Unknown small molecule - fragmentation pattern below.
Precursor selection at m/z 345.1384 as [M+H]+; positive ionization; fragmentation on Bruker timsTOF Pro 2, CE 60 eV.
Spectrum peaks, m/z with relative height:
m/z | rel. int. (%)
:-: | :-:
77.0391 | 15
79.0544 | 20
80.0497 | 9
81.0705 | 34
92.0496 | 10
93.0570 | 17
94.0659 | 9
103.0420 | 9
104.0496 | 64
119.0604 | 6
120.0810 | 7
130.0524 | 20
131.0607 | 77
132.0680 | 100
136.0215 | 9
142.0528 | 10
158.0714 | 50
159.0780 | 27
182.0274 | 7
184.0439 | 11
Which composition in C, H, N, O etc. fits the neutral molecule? C17H20N4O2S
Name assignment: 4-{[1-(2-methanesulfonylphenyl)-1H-pyrazol-4-yl]amino}cyclohexane-1-carbonitrile
Proposed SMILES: CS(=O)(=O)c1ccccc1-n1cc(NC2CCC(C#N)CC2)cn1
